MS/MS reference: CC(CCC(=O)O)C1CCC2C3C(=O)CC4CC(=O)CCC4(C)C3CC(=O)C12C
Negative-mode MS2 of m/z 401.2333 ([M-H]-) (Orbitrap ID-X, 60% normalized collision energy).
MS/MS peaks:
- abundant (30-100%): 69.0339 [C4H5O-],71.0496 [C4H7O-],109.0652 [C7H9O-],121.0652 [C8H9O-],147.0808 [C10H11O-],205.1591 [C14H21O-],215.1431 [C15H19O-],249.1485 [C15H21O3-]
- less abundant (5-30%): 120.0575 [C8H8O-],231.1381 [C15H19O2-],269.1903 [C19H25O-],331.1898 [C20H27O4-]
